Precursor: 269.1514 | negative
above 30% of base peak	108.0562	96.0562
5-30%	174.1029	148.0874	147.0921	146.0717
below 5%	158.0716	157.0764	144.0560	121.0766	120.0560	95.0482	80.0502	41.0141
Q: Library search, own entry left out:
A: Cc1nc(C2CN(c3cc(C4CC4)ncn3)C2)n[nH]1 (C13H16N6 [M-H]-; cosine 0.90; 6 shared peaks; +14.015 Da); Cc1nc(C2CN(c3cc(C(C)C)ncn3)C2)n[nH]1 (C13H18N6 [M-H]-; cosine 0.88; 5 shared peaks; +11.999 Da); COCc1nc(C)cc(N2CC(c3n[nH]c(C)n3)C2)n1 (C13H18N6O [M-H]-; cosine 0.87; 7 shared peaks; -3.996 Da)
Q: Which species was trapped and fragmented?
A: [M-H]-
Q: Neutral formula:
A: C14H18N6
Q: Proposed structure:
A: Cc1nc(C2CN(c3ncnc4c3CCCC4)C2)n[nH]1
Q: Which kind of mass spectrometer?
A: Orbitrap ID-X
Q: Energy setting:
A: NCE 60%
